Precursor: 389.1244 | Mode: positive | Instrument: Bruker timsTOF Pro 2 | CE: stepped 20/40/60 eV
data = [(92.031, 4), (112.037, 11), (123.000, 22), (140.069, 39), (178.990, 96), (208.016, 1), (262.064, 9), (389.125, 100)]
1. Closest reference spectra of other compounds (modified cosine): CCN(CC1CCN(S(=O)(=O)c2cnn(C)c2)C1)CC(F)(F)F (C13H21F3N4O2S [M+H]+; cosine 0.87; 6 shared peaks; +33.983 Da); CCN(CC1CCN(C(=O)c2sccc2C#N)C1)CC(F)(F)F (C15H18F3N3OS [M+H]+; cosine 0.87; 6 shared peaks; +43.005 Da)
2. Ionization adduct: [M+H]+
3. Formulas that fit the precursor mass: C14H21F4N2O4P (-1.0 ppm), C13H26ClN2O7P (+1.3 ppm), C18H20ClF3N2O2 (+1.5 ppm), C16H22FN2O6P (-7.3 ppm), C17H28Cl2F2OS (-9.0 ppm); 153 CHNOPSFCl formulas within 10 ppm
4. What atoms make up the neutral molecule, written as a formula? C18H20ClF3N2O2
5. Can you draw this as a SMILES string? CCN(CC1CCN(C(=O)c2cc3cc(Cl)ccc3o2)C1)CC(F)(F)F
